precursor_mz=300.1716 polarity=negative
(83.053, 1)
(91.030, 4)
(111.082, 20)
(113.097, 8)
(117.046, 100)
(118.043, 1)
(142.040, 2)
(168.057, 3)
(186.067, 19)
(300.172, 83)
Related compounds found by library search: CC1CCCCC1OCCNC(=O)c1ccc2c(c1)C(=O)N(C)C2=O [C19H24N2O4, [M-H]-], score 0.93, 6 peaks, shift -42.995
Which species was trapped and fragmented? [M-H]-
What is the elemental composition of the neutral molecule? C17H23N3O2
Fragment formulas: 186.067 C10H8N3O-; 117.046 C7H5N2-; 113.097 C7H13O-; 111.082 C7H11O-
Enter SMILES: O=C(NCCOC1CCCCCC1)c1ccc2nccn2c1
Name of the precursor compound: N-[2-(cycloheptyloxy)ethyl]imidazo[1,2-a]pyridine-6-carboxamide
Which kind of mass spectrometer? Bruker timsTOF Pro 2
Which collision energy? stepped 20/40/60 eV
CCS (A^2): 179.5
